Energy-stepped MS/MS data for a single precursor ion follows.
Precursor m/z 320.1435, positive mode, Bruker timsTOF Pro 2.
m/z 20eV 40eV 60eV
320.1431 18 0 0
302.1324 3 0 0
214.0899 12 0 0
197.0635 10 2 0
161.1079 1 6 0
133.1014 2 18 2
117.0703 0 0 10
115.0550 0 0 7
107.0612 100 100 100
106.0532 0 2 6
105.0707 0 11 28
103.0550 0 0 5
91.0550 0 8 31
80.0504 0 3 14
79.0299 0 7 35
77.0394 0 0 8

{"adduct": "[M+H]+", "formula": "C16H21N3O2S", "smiles": "CC(NS(=O)(=O)c1ccc(C(C)(C)C)cc1)c1cnccn1", "name": "4-tert-butyl-N-[(1R)-1-(pyrazin-2-yl)ethyl]benzene-1-sulfonamide"}
